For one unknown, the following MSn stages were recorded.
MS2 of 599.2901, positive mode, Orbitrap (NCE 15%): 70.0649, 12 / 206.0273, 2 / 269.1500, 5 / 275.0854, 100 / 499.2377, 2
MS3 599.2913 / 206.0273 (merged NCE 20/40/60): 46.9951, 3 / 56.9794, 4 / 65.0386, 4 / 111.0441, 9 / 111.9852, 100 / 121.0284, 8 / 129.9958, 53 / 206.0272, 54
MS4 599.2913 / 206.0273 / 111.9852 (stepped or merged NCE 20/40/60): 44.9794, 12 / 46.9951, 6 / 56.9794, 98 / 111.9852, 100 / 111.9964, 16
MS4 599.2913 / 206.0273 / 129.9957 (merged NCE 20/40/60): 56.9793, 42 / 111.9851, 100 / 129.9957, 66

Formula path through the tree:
C31H43N4O6S+, minus C21H35N3O4 gives C10H8NO2S+, minus C6H6O gives C4H2NOS+
- What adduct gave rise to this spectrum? [M+H]+
- Anyone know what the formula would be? C31H42N4O6S
- Tentative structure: CC(C(=O)NC(C(=O)N1CCCC1c1nc(C(=O)c2cccc(O)c2)cs1)C1CCCCC1)N(C)C(=O)OC(C)(C)C
- Can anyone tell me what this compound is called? cIAP1 ligand 1
